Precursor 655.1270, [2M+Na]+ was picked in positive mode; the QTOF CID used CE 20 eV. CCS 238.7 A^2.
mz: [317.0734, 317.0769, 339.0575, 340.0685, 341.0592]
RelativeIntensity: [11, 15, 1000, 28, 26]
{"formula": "C16H13FN2O2S", "fragments": "339.0575 C16H13FN2NaO2S+", "rdbe": "11"}
